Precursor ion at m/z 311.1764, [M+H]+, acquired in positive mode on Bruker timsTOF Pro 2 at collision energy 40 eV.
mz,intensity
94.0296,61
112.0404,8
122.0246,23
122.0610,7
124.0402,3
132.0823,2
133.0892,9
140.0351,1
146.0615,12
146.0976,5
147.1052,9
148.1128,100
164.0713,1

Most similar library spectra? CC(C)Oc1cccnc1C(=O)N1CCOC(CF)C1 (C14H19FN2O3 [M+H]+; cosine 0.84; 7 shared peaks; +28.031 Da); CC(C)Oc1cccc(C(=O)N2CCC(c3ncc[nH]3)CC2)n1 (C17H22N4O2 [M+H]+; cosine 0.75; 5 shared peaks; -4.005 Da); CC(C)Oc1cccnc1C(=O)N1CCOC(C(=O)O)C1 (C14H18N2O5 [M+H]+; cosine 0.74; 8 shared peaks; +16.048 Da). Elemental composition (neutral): C19H22N2O2. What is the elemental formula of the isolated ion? C19H23N2O2+. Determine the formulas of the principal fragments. 148.1128 C10H14N+; 147.1052 C10H13N+; 146.0615 C9H8NO+; 122.0246 C6H4NO2+; 94.0296 C5H4NO+. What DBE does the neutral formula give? 10. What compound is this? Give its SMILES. Cc1cc2c(cc1C)N(C(=O)c1ncccc1OC(C)C)CC2.
